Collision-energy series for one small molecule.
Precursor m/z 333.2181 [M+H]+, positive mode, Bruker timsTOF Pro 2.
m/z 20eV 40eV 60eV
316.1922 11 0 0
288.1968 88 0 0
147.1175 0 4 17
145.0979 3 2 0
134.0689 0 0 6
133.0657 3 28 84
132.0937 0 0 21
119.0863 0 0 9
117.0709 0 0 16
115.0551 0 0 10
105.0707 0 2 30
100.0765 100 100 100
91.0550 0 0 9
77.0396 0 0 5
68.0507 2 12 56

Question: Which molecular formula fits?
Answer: C19H28N2O3
Question: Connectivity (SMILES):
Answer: COC1CC(C(N)=O)N(C(=O)CCc2ccc(C(C)(C)C)cc2)C1
